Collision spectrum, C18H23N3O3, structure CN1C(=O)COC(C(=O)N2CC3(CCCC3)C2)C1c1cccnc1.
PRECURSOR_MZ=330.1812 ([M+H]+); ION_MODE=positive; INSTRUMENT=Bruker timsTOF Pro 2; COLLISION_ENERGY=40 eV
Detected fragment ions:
95.0861 17
112.1129 7
121.0769 16
140.0351 11
148.0402 6
161.0718 100
172.0879 10
191.0824 11
219.0772 11
254.1661 7
330.1822 11
